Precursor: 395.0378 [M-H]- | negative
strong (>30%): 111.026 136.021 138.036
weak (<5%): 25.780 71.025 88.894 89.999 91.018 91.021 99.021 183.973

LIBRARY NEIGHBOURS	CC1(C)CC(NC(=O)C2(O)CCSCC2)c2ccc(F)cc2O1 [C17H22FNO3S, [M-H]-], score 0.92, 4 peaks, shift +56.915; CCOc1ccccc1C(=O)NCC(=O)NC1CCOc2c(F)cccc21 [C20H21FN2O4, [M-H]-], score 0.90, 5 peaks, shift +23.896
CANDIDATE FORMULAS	C18H15Cl2FN2O3 (+1.8 ppm), C15H12N2O11 (+2.4 ppm), C21H13FO5S (-4.3 ppm), C16H9ClN8O3 (-8.9 ppm); 233 CHNOPSFCl formulas within 10 ppm
FORMULA	C18H15Cl2FN2O3
FRAGMENTS	138.036 C7H5FNO-, 136.021 C7H3FNO-, 111.026 C6H4FO-, 99.021 C3H3N2O2-, 91.018 C6H3O-
SMILES	O=C(CNC(=O)c1ccc(Cl)c(Cl)c1)NC1CCOc2c(F)cccc21
INSTRUMENT	Bruker timsTOF Pro 2
COLLISION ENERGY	60 eV
CCS	196.6
